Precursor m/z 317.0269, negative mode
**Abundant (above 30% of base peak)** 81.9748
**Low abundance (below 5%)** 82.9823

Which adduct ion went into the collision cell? [M-H]-. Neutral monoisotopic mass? 318.0344. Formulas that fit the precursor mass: C11H14N2O5S2 (-0.7 ppm), C6H13Cl2FN8S (-1.0 ppm), C11H12ClFN4O2S (-3.7 ppm), C10H19ClO5S2 (-6.5 ppm), C14H8ClFN4O2 (+6.9 ppm); 90 CHNOPSFCl formulas within 10 ppm. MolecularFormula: C11H14N2O5S2. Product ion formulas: 81.9748 C3NS-. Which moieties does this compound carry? carboxylic acid, sulfonamide, pyrrolidine. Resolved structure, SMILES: CC12COCC1CN(S(=O)(=O)c1csnc1C(=O)O)C2. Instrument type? Bruker timsTOF Pro 2. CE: 60 eV. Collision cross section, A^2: 241.1.
